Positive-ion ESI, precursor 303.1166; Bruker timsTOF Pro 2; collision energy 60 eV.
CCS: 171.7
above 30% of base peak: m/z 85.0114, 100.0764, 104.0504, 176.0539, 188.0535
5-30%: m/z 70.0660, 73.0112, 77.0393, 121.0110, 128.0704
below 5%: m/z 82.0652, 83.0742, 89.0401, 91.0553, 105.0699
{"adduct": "[M+H]+", "formula": "C16H18N2O2S", "name": "1-[(4-methyl-2-phenyl-1,3-thiazol-5-yl)methyl]pyrrolidine-2-carboxylic acid", "smiles": "N1(Cc2sc(-c3ccccc3)nc2C)CCCC1C(=O)O"}
